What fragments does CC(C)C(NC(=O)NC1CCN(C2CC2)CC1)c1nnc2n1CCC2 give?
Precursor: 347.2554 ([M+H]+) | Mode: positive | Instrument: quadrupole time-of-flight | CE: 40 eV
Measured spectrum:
strong (>30%): 110.072 [C5H8N3+] 164.119 [C9H14N3+] 207.124 [C10H15N4O+]
medium (5-30%): 124.112 [C8H14N+] 141.139 [C8H17N2+] 167.118 [C9H15N2O+] 181.146 [C9H17N4+]
weak (<5%): 136.088 [C7H10N3+]
CCS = 187.1
